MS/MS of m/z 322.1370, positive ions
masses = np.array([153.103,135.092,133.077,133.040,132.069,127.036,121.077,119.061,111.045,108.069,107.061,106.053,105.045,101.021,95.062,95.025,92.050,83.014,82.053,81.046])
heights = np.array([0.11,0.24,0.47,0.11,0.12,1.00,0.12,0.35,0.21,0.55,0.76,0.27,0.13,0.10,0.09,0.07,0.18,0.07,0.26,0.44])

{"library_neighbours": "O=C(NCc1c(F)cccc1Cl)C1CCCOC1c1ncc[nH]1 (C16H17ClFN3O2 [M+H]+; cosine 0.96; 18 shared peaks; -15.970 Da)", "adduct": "[M+H]+", "neutral_mass": "321.1289", "formula": "C16H17F2N3O2", "precursor_ion": "C16H18F2N3O2+", "smiles": "O=C(NCc1cc(F)ccc1F)C1CCCOC1c1ncc[nH]1", "instrument": "Bruker timsTOF Pro 2", "collision_energy": "60 eV", "ccs": "172.6"}
